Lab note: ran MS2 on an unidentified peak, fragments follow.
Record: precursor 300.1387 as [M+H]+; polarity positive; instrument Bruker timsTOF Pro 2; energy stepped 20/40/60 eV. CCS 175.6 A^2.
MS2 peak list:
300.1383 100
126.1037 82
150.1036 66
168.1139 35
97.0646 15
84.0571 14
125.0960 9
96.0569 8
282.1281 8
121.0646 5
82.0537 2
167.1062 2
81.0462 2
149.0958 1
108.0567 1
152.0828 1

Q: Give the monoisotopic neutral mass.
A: 299.1304
Q: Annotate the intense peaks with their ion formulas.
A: 168.1139 C8H14N3O+; 150.1036 C8H12N3+; 126.1037 C6H12N3+
Q: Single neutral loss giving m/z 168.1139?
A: C5H8O2S
Q: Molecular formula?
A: C13H21N3O3S
Q: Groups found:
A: amide; pyrazole
Q: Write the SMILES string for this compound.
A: CCCc1cc(NC(=O)CS(=O)(=O)C2CCCC2)n[nH]1
Q: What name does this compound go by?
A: 2-(cyclopentanesulfonyl)-N-(5-propyl-1H-pyrazol-3-yl)acetamide
